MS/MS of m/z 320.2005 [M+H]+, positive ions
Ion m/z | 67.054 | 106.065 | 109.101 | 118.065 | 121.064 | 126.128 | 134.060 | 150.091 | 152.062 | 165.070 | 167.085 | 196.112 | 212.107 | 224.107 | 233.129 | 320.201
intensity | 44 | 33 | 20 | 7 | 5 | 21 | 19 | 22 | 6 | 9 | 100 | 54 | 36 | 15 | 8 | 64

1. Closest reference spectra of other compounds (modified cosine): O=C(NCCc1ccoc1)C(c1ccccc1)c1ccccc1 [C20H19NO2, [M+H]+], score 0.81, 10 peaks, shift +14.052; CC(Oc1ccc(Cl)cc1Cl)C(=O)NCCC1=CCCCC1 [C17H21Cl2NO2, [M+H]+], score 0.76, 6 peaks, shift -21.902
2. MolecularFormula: C22H25NO
3. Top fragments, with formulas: 196.112 C14H14N+, 167.085 C13H11+, 67.054 C5H7+
4. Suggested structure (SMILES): O=C(NCCC1=CCCCC1)C(c1ccccc1)c1ccccc1
5. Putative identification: N-[2-(1-cyclohexen-1-yl)ethyl]-2,2-diphenylacetamide
6. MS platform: Orbitrap ID-X
7. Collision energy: merged NCE 20/30/60
